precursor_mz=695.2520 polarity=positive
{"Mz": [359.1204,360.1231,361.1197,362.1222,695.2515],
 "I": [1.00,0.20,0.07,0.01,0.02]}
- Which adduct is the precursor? [2M+Na]+
- Which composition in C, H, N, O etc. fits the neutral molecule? C17H21FN2O2S
- MS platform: Bruker timsTOF Pro 2
- Energy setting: 20 eV
- Collision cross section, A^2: 272.2
